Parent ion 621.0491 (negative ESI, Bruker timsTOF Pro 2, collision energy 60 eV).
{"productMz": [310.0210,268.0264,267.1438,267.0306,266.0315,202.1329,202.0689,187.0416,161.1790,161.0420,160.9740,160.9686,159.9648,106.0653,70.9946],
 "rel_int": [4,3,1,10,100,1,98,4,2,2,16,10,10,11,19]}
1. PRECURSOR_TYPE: [2M-H]-
2. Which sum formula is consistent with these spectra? C13H13NO4S2
3. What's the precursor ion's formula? C26H25N2O8S4-
4. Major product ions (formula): 266.0315 C12H12NO2S2-; 160.9740 C5H5O2S2-; 106.0653 C7H8N-
5. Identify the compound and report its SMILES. Cc1ccccc1NS(=O)(=O)c1cc(C)c(C(=O)O)s1
6. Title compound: 3-methyl-5-[(2-methylphenyl)sulfamoyl]thiophene-2-carboxylic acid
